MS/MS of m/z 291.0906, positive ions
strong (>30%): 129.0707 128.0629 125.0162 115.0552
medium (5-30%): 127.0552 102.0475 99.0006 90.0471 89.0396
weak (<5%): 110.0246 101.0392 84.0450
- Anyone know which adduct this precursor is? [M+H]+
- Give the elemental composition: C15H15ClN2O2
- Fragment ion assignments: 129.0707 C10H9+, 128.0629 C10H8+, 127.0552 C10H7+, 125.0162 C7H6Cl+, 115.0552 C9H7+, 102.0475 C8H6+, 90.0471 C7H6+, 89.0396 C7H5+
- Count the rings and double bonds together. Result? 9
- Substance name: 5-methyl-N-[(1r,3r)-3-(4-chlorophenyl)cyclobutyl]-1,3-oxazole-2-carboxamide
- 2D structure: C1(c2ccc(Cl)cc2)CC(NC(=O)c2ncc(C)o2)C1
- Which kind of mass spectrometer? Bruker timsTOF Pro 2
- Energy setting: 60 eV
- CCS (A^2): 178.4
